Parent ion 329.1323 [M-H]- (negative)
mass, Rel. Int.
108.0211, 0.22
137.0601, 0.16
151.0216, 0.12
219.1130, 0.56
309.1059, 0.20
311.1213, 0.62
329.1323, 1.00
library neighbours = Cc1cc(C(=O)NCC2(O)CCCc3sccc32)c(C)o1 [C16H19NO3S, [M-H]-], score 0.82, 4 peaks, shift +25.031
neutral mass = 330.1402
formula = C18H22N2O2S
fragments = 311.1213 C18H19N2OS-, 219.1130 C12H15N2O2-, 151.0216 C8H7OS-, 108.0211 C6H4O2-
neutral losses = H2O (water) to 311.1213
name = 3-(dimethylamino)-N-[(4-hydroxy-4,5,6,7-tetrahydro-1-benzothiophen-4-yl)methyl]benzamide
smiles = c1cc(C(=O)NCC2(O)CCCc3sccc32)cc(N(C)C)c1
instrument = Orbitrap ID-X
collision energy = stepped or merged NCE 20/30/60
